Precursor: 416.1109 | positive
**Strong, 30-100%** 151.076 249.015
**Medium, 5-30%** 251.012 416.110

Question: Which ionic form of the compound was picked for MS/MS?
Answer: [M+H]+
Question: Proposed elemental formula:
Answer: C20H21N3O3S2
Question: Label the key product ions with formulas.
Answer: 249.015 C11H9N2OS2+, 151.076 C9H11O2+
Question: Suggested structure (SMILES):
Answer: COc1ccc(CNC(=O)CSc2ncnc3sc4c(c23)CCC4)cc1OC
Question: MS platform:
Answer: Bruker timsTOF Pro 2
Question: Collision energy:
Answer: 20 eV
Question: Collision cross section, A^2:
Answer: 204.0
